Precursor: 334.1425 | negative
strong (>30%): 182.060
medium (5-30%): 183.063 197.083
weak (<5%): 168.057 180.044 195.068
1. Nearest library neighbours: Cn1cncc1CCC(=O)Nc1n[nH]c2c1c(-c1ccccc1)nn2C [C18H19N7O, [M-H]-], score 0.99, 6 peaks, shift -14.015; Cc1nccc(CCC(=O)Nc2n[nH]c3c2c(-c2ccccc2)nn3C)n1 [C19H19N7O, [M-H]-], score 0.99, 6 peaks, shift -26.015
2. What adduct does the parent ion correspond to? [M-H]-
3. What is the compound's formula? C17H17N7O
4. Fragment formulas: 197.083 C11H9N4-
5. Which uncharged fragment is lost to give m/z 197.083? C6H7N3O
6. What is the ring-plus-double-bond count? 13
7. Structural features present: amide, benzene ring, imidazole, pyrazole
8. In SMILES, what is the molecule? Cn1cncc1CC(=O)Nc1n[nH]c2c1c(-c1ccccc1)nn2C
9. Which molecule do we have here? 2-(1-methyl-1H-imidazol-5-yl)-N-{6-methyl-4-phenyl-1H,6H-[1,2]diazolo[3,4-c]pyrazol-3-yl}acetamide
10. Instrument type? Bruker timsTOF Pro 2
11. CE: 60 eV
12. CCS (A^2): 187.7
